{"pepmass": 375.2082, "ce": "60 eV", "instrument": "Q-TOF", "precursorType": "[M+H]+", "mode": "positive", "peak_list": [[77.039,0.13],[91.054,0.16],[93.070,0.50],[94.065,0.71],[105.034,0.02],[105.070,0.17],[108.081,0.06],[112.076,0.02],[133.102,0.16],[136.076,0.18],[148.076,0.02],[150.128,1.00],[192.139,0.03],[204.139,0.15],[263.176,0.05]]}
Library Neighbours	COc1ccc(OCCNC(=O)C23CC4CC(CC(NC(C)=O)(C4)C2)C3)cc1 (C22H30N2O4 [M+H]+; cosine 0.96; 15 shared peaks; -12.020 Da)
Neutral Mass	374.2006
Candidate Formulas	C22H31O3P (-0.4 ppm), C21H27FN2O3 (+0.9 ppm), C10H31N8O3PS (+8.5 ppm); 63 CHNOPSFCl formulas within 10 ppm
Formula	C21H27FN2O3
Diagnostic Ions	77.039 = phenyl
Groups	amide, benzene ring, aryl fluoride
Smiles	C(COc1ccccc1F)NC(=O)C12CC3CC(CC(NC(C)=O)(C3)C1)C2
Name	3-acetamido-N-[2-(2-fluorophenoxy)ethyl]adamantane-1-carboxamide
